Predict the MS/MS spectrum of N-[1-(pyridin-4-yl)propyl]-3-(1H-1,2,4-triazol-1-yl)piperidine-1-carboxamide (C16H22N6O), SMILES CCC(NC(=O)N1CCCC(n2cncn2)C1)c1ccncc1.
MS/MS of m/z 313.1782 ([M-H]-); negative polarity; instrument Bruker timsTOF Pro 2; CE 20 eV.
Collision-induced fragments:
- above 30% of base peak: 68.025 [C2H2N3-] 161.072 [C9H9N2O-] 313.178 [C16H21N6O-]
- 5-30%: 244.146 [C14H18N3O-]
- below 5%: 78.035 [C5H4N-] 132.033 [C5H2N5-] 178.099 [C9H12N3O-]
